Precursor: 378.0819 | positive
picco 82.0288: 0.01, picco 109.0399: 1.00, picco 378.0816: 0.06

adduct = [M+H]+
formula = C17H20BrN3O2
fragments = 109.0399 C5H5N2O+
smiles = Cn1cc(C(=O)NCC2(c3cccc(Br)c3)CCOCC2)cn1
instrument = Bruker timsTOF Pro 2
collision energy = 20/40/60 eV combined
ccs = 180.8
